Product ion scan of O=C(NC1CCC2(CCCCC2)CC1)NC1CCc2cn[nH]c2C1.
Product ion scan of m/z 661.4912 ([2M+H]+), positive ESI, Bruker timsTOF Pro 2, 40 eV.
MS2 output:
121.0770(3) = C7H9N2+,151.1486(2) = C11H19+,168.1757(44) = C11H22N+,181.1091(3) = C8H13N4O+,331.2505(100) = C19H31N4O+
CCS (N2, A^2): 275.3
